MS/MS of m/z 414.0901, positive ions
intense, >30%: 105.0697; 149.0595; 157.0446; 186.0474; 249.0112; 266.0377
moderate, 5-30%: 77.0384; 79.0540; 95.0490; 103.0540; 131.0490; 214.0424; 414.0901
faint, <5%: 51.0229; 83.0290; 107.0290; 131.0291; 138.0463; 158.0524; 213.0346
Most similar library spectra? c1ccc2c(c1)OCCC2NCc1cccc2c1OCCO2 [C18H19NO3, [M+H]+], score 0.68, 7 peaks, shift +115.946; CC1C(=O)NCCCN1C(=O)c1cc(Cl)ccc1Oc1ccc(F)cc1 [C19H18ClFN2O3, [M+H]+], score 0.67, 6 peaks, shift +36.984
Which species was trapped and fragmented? [M+H]+
Chemical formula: C22H17ClFNO4
MS2 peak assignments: 266.0377 C13H10ClFNO2+; 249.0112 C13H7ClFO2+; 157.0446 C11H6F+; 149.0595 C9H9O2+; 131.0490 C9H7O+; 105.0697 C8H9+; 103.0540 C8H7+; 95.0490 C6H7O+
Which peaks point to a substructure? 77.0384 = phenyl
Class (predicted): Benzenoids > Benzene and substituted derivatives > Benzoic acids and derivatives
Molecular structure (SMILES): CC(NC(=O)c1cc(Cl)ccc1Oc1ccc(F)cc1)c1ccc(C(=O)O)cc1
Instrument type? Orbitrap ID-X, MSn scans merged into one pseudo-MS2
CE: stepped or merged NCE 15/20/40/60
